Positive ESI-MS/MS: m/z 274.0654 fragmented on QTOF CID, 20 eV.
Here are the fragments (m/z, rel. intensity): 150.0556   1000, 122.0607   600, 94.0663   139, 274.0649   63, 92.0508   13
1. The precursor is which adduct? [M+H]+
2. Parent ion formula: C13H12N3O2S+
3. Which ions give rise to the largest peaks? 122.0607 C7H8NO+, 94.0663 C6H8N+
4. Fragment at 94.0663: C6H8N+
5. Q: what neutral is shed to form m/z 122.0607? C6H4N2OS
6. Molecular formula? C13H11N3O2S
7. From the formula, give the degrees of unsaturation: 10
8. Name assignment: 4-methyl-1-{[3-(thiophen-3-yl)-1,2,4-oxadiazol-5-yl]methyl}-1,2-dihydropyridin-2-one
9. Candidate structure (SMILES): Cc1ccn(Cc2nc(-c3ccsc3)no2)c(=O)c1
